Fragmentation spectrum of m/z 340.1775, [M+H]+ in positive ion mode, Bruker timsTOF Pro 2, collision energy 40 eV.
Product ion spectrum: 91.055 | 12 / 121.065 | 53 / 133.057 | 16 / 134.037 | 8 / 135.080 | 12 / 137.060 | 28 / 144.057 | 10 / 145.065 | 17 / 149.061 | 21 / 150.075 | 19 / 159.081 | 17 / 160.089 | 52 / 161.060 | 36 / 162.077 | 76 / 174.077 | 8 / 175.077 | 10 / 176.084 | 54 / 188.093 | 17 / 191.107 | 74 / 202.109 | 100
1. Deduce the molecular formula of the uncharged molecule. C18H21N5O2
2. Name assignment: 2-(2,5-dimethoxyphenyl)-1-{1-methyl-1H-pyrazolo[3,4-d]pyrimidin-4-yl}pyrrolidine
3. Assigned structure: c1cc(OC)cc(C2CCCN2c2ncnc3c2cnn3C)c1OC
